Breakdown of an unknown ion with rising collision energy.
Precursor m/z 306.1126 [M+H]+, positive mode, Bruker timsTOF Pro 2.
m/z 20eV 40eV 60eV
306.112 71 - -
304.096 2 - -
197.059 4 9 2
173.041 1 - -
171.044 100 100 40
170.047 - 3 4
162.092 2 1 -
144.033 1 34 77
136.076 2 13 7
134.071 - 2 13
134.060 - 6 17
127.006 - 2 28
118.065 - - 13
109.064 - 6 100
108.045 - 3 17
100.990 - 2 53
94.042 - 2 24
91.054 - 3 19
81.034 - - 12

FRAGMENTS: 171.044 C6H8ClN4+, 136.076 C8H10NO+, 134.071 C7H8N3+, 134.060 C8H8NO+, 118.065 C8H8N+, 108.045 C6H6NO+
FORMULA: C14H16ClN5O
SMILES: c1(N)ncnc(N2CCN(c3ccc(O)cc3)CC2)c1Cl
